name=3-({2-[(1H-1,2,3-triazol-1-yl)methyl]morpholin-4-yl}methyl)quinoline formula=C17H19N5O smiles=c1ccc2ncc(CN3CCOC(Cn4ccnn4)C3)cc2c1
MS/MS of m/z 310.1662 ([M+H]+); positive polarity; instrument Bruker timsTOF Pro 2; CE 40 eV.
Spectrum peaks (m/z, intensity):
#Peak m/z;Abund;assignment
115.0548;22;
142.0658;100;C10H8N+
144.0814;62;C10H10N+
CCS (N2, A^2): 165.8
